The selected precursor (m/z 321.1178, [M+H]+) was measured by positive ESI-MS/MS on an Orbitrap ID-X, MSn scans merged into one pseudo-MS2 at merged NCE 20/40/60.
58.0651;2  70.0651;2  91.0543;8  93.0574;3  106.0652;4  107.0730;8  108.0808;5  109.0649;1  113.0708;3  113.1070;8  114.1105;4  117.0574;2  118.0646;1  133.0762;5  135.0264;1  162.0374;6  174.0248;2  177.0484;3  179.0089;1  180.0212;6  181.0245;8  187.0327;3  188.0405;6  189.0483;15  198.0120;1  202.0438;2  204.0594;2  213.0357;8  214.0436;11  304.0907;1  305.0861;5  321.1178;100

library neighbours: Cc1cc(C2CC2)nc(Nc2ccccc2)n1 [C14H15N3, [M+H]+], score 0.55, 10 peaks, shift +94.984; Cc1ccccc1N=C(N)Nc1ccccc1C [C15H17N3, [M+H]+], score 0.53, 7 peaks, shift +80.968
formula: C18H16N4S
smiles: Cc1cccc(Nc2ncnc3c2sc2c(C)cc(C)nc23)c1
